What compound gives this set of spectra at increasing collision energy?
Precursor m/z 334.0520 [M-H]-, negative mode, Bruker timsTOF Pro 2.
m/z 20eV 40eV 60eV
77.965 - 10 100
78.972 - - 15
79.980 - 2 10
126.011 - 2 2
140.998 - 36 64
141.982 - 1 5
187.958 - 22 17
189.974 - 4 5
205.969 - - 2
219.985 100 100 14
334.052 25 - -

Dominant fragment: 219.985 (C7H7ClNO3S-) at low energy, 77.965 (NO2S-) at high energy.
Question: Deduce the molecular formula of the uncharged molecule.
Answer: C13H18ClNO5S
Question: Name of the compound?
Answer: 2-[(4-chloro-2-methoxybenzenesulfonamido)methyl]-3-methylbutanoic acid
Question: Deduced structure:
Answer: S(=O)(=O)(NCC(C(=O)O)C(C)C)c1ccc(Cl)cc1OC
